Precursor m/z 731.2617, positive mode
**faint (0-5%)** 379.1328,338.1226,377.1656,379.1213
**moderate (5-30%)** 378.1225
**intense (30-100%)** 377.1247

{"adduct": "[2M+Na]+", "formula": "C15H22N4O4S", "precursor_ion": "C30H44N8NaO8S2+", "rdbe": "7", "instrument": "Bruker timsTOF Pro 2", "collision_energy": "60 eV", "ccs": "254.4"}
